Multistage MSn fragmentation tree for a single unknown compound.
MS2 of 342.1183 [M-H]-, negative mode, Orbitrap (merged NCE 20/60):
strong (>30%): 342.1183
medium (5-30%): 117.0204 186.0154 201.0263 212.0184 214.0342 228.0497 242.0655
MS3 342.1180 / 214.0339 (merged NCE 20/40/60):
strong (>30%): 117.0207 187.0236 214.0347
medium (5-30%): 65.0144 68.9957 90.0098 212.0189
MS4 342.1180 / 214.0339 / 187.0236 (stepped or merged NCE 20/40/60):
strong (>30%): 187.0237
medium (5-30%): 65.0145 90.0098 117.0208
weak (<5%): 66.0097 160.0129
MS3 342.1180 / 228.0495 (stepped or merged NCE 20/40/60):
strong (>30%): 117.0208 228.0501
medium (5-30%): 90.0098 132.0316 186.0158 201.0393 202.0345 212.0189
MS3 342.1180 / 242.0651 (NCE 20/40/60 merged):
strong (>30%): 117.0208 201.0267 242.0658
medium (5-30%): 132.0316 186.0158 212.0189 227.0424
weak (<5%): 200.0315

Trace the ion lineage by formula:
C14H15F3N5O2-, minus C7H12O2 gives C7H3F3N5-, minus CHN gives C6H2F3N4-
C14H15F3N5O2-, minus C6H10O2 gives C8H5F3N5-
C14H15F3N5O2-, minus C5H8O2 gives C9H7F3N5-
Assigned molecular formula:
C14H16F3N5O2
Q: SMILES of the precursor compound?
FC(F)(F)c1nc(N2CCOC3(CCCOC3)C2)c2[nH]cnc2n1
